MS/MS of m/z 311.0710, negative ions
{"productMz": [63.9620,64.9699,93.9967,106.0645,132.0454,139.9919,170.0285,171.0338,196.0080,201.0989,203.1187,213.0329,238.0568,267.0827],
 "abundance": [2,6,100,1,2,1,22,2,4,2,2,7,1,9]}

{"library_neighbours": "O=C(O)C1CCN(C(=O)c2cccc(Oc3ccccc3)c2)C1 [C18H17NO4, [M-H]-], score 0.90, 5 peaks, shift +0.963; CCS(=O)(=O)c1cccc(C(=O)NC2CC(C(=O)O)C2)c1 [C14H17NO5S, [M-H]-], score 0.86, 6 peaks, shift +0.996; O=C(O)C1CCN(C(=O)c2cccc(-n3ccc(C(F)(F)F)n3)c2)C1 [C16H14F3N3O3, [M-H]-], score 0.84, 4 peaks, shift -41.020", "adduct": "[M-H]-", "formula": "C13H16N2O5S", "fragments": "267.0827 C12H15N2O3S-; 213.0329 C8H9N2O3S-; 196.0080 C8H6NO3S-; 170.0285 C7H8NO2S-; 93.9967 CH4NO2S-; 64.9699 HO2S-", "neutral_losses": "CO2 (carbon dioxide) to 267.0827", "rdbe": "7", "groups": "carboxylic acid, amide, sulfonamide, benzene ring, pyrrolidine", "smiles": "CNS(=O)(=O)c1cccc(C(=O)N2CCC(C(=O)O)C2)c1", "instrument": "Bruker timsTOF Pro 2", "collision_energy": "40 eV", "ccs": "164.6"}
